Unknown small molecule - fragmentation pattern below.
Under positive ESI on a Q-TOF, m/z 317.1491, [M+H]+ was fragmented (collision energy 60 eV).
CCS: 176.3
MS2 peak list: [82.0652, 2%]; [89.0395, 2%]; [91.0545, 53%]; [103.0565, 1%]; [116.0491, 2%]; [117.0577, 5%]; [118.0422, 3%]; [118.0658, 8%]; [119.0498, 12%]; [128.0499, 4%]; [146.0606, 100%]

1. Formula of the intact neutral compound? C17H20N2O4
2. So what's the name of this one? 2-{1-[2-(1-oxo-2,3-dihydro-1H-isoindol-2-yl)acetyl]piperidin-4-yl}acetic acid
3. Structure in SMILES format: c1ccc2c(c1)C(=O)N(CC(=O)N1CCC(CC(=O)O)CC1)C2
